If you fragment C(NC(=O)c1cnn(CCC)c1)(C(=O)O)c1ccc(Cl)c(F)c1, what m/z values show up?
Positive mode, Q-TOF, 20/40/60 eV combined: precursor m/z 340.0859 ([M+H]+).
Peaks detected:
91.0554 7%, 95.0257 30%, 119.0868 2%, 131.0068 8% "C6H5ClF+", 137.0718 5%, 143.0066 2% "C7H5ClF+", 147.0811 22%, 158.0176 14% "C7H6ClFN+", 159.0032 9% "C7H5ClFO+", 186.9963 9% "C8H5ClFO2+", 252.0341 3% "C11H8ClFN3O+", 294.0810 7% "C14H14ClFN3O+", 298.0399 15% "C12H10ClFN3O3+", 340.0864 100% "C15H16ClFN3O3+"
